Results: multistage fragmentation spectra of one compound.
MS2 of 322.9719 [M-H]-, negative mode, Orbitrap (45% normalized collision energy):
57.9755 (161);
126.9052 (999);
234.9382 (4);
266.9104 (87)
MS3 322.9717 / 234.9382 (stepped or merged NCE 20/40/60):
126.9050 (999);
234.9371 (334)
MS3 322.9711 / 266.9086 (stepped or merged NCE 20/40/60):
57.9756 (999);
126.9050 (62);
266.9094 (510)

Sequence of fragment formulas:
C9H12IN2OS-, minus C4H8S gives C5H4IN2O-
C9H12IN2OS-, minus C4H8 gives C5H4IN2OS-
Which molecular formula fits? C9H13IN2OS. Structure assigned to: 2-(butylsulfanyl)-5-iodo-6-methyl-4-pyrimidinol. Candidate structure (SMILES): CCCCSc1nc(=O)c(I)c(C)[nH]1.
